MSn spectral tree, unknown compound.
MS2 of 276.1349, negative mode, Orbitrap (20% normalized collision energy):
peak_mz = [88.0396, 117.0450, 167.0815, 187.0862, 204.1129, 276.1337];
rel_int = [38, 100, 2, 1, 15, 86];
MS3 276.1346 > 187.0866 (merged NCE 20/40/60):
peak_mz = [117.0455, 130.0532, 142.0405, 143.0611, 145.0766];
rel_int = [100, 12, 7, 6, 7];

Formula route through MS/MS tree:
C14H18N3O3- -(C3H7NO2)-> C11H11N2O-
{"adduct": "[M-H]-", "formula": "C14H19N3O3", "smiles": "CC(O)C(=O)NC(C)(CO)Cn1cnc2ccccc21"}
